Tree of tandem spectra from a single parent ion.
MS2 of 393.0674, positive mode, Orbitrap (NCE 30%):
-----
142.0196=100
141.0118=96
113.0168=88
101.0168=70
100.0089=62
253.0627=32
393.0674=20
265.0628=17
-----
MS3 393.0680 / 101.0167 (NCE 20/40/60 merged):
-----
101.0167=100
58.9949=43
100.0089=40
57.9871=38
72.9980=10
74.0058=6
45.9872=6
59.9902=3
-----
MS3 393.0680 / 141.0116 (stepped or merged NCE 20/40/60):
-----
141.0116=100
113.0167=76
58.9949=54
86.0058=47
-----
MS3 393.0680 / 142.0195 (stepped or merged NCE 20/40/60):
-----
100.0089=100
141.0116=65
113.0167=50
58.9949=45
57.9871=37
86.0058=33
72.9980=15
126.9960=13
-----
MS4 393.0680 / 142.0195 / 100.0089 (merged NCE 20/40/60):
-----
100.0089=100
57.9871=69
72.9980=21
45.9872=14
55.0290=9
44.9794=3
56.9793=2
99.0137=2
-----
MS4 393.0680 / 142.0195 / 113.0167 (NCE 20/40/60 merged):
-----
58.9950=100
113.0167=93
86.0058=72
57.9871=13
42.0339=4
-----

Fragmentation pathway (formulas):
C18H18ClN2O4S+, minus C15H13ClO4 gives C3H5N2S+
C18H18ClN2O4S+, minus C13H13ClO3 gives C5H5N2OS+
C18H18ClN2O4S+, minus C13H12ClO3 gives C5H6N2OS+, minus C2H2O gives C3H4N2S+
C18H18ClN2O4S+, minus C13H12ClO3 gives C5H6N2OS+, minus CHO gives C4H5N2S+
1. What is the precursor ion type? [M+H]+
2. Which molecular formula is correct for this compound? C18H17ClN2O4S
3. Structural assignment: CCCCc1cc(=O)oc2cc(OCC(=O)Nc3nccs3)c(Cl)cc12
